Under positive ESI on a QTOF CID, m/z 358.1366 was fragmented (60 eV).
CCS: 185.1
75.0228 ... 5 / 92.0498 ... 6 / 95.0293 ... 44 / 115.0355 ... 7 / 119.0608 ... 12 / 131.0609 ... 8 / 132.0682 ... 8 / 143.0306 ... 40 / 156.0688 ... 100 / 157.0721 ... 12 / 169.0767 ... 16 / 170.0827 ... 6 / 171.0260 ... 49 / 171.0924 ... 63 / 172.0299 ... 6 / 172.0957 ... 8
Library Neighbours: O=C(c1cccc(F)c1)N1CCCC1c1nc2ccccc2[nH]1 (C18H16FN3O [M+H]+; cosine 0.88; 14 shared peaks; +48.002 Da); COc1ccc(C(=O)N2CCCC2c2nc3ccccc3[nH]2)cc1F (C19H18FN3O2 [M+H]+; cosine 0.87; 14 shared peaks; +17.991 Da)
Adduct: [M+H]+
Neutral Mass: 357.1289
Formula: C19H17F2N3O2
Fragments: 171.0260 C8H5F2O2+; 143.0306 C7H5F2O+; 95.0293 C6H4F+
Smiles: C(F)(F)Oc1cccc(C(=O)N2CCCC2c2nc3ccccc3[nH]2)c1
Name: 2-{1-[3-(difluoromethoxy)benzoyl]pyrrolidin-2-yl}-1H-1,3-benzodiazole
